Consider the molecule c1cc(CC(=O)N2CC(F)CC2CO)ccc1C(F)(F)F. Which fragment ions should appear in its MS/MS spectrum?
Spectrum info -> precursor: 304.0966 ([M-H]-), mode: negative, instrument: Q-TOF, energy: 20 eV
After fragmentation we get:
**High** 159.0428 254.0799 284.0906
**Mid** 185.0224 304.0975
